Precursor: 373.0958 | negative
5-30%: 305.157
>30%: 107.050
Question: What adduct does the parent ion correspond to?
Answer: [M-H]-
Question: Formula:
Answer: C19H19ClN2O4
Question: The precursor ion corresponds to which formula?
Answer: C19H18ClN2O4-
Question: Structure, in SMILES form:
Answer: Cc1ccccc1OCC(=O)NCC1CN(c2cccc(Cl)c2)C(=O)O1
Question: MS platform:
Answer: Orbitrap ID-X
Question: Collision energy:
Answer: NCE 30
